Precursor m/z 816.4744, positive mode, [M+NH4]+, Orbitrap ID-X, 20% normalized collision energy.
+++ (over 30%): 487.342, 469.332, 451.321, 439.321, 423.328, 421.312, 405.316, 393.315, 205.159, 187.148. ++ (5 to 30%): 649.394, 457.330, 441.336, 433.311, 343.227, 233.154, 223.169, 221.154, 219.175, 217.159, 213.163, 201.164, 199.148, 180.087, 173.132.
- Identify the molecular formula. C41H66O15
- Assign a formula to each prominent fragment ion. 469.332 C30H45O4+, 451.321 C30H43O3+, 439.321 C29H43O3+, 405.316 C29H41O+, 393.315 C28H41O+
- List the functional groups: ester, alcohol, glycoside
- Please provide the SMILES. CC1(CO)CCC2(C(=O)OC3OC(CO)C(O)C(O)C3O)CCC3(C)C(=CCC4C5(C)CC(O)C(OC6OCC(O)C(O)C6O)C(C)(CO)C5CCC43C)C2C1
